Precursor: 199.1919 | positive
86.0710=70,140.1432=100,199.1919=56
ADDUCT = [M+H]+
FORMULA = C10H22N4
PRECURSOR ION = C10H23N4+
FRAGMENTS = 140.1432 C9H18N+; 86.0710 C3H8N3+
SMILES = NC(N)=NCCN1CCCCCCC1
NAME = guanethidine sulfate
INSTRUMENT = Orbitrap ID-X
COLLISION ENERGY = NCE 20
